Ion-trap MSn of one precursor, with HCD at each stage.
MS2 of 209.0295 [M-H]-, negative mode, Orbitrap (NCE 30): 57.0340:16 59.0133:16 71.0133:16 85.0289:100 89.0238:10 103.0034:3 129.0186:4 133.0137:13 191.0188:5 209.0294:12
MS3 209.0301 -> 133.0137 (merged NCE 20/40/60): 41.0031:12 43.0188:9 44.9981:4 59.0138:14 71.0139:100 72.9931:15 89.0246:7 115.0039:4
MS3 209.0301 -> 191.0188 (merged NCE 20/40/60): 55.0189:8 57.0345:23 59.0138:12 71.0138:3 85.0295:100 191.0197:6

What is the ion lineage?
C6H9O8- -(C2H4O3)-> C4H5O5-
C6H9O8- -(H2O)-> C6H7O7-
formula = C6H10O8
smiles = O=C(O)C(O)C(O)C(O)C(O)C(=O)O
name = mucic acid
reported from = Homo sapiens, Solanum lycopersicum, among others
